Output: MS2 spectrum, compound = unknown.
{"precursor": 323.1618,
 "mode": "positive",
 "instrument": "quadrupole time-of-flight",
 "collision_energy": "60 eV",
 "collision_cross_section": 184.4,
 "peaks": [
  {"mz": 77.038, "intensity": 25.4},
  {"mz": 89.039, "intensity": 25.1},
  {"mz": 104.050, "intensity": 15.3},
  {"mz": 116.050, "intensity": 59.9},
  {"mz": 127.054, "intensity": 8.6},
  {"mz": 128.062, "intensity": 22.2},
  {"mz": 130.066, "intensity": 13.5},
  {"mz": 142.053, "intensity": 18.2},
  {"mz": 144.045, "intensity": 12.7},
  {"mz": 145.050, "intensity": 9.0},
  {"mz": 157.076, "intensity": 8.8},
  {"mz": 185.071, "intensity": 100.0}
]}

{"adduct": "[M+H]+", "formula": "C17H18N6O", "smiles": "Cc1nn(-c2ccccc2)cc1C(=O)N1CCn2c(C)nnc2C1"}
